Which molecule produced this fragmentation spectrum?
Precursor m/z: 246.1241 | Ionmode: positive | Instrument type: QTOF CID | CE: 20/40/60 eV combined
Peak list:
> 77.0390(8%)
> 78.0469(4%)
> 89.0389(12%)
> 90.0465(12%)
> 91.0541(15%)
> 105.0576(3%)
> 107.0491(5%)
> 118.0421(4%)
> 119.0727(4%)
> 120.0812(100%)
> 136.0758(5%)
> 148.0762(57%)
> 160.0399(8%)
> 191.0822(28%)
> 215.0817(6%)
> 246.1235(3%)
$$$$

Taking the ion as [M+H]+, the neutral mass is 246.1241 - 1.0073 = 245.1168 Da.
Formula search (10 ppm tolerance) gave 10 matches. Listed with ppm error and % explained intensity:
C13H15N3O2 +1.6 ppm, 100%
C8H16ClN7 +5.1 ppm, 95%
C11H20NO3P -5.1 ppm, 69%
Fragments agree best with C13H15N3O2, which has 8 rings plus double bonds and a +1.6 ppm error.
Can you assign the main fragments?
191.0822 C10H11N2O2+, loss of C3H5N
148.0762 C9H10NO+, loss of C4H6N2O
120.0812 C8H10N+, loss of C5H6N2O2
91.0541 C7H7+, loss of C6H9N3O2; benzyl/tropylium
89.0389 C7H5+, loss of C6H11N3O2
Assign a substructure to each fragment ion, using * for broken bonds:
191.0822 *C(=O)NCc1ccc(C(=O)NC)cc1
148.0762 *Cc1ccc(C(=O)NC)cc1
91.0541 *Cc1ccc(*)cc1
89.0389 *Cc1ccc(*)cc1
Answer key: N-methyl-4-({[(prop-2-yn-1-yl)carbamoyl]amino}methyl)benzamide (C13H15N3O2); SMILES C(NC(=O)NCC#C)c1ccc(C(=O)NC)cc1
